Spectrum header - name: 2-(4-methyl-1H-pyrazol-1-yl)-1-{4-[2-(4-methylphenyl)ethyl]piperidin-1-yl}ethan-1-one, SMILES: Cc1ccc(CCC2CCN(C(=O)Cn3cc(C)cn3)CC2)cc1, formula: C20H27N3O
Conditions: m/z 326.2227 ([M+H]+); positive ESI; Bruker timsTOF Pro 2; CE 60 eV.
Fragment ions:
65.0391  0.02 / 68.0498  0.11 / 70.0652  0.05 / 77.0387  0.08 / 79.0544  0.09 / 91.0543  0.06 / 95.0608  1.00 / 103.0548  0.06 / 105.0702  0.79 / 119.0855  0.06 / 131.0856  0.07 / 145.1009  0.03
